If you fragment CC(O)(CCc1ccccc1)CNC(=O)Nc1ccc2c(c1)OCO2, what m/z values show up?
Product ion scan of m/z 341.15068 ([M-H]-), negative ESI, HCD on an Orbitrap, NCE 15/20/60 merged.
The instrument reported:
- Small: 95.01317 [C5H3O2-] 108.04477 [C6H6NO-] 65.99789 134.02392 [C7H4NO2-]
- Medium: 341.14956 [C19H21N2O4-] 136.03975 [C7H6NO2-]
- Large: 204.10206 [C12H14NO2-] 41.99800 [CNO-]
